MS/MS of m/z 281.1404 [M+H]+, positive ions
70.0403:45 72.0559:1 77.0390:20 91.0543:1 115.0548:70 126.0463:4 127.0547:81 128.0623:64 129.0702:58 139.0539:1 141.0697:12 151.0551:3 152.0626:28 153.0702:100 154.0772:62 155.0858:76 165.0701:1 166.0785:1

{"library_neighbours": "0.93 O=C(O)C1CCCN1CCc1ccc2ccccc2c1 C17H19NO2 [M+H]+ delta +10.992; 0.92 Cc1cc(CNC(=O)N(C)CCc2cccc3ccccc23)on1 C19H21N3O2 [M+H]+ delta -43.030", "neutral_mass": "280.1324", "formula": "C16H16N4O", "precursor_ion": "C16H17N4O+", "fragments": "155.0858 C12H11+, 154.0772 C12H10+, 153.0702 C12H9+, 128.0623 C10H8+, 127.0547 C10H7+", "diagnostic_ions": "77.0390 = phenyl", "smiles": "CC(NC(=O)Cn1cncn1)c1ccc2ccccc2c1", "instrument": "Bruker timsTOF Pro 2", "collision_energy": "60 eV", "ccs": "174.9"}
